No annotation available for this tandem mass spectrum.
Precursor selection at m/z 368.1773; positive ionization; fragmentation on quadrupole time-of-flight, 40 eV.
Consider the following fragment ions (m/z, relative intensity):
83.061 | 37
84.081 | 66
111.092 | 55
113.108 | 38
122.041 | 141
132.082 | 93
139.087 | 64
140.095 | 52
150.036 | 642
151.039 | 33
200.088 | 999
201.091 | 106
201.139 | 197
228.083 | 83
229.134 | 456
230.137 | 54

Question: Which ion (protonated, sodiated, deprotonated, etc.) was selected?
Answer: [M+H]+
Question: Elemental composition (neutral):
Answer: C21H22FN3O2
Question: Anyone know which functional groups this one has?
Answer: amide; lactam; tertiary amine; benzene ring; piperazine; aryl fluoride
Question: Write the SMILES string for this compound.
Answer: O=C(Nc1ccc(F)cc1)C(c1ccccc1)N1CCN(C2CC2)C(=O)C1
